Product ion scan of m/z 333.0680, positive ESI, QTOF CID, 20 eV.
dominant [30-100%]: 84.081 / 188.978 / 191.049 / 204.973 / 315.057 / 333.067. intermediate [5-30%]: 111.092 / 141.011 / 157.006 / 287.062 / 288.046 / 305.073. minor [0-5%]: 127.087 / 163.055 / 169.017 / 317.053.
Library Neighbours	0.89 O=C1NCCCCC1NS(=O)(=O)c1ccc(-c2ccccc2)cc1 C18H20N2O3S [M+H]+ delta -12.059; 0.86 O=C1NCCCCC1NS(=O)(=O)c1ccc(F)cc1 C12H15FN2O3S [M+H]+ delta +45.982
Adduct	[M+H]+
Candidate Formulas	C13H17ClN2O4S (+2.9 ppm), C10H14FN6O2PS (-4.0 ppm), C14H12N4O4S (+8.4 ppm), C9H13FN8OS2 (-9.2 ppm), C12H16ClF3O5 (-9.4 ppm); 103 CHNOPSFCl formulas within 10 ppm
Formula	C13H17ClN2O4S
Fragments	315.057 C13H16ClN2O3S+, 204.973 C7H6ClO3S+, 191.049 C6H11N2O3S+
Neutral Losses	H2O (water) to 315.057
Smiles	COc1ccc(S(=O)(=O)NC2CCCCNC2=O)cc1Cl
